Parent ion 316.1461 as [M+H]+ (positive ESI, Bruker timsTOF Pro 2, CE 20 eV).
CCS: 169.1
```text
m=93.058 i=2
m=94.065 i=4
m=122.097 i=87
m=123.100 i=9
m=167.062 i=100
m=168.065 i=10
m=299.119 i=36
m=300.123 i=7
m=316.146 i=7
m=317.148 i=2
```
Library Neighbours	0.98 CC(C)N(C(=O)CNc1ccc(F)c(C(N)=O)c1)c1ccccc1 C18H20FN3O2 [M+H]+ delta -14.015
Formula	C17H18FN3O2
Smiles	CCN(C(=O)CNc1ccc(F)c(C(N)=O)c1)c1ccccc1
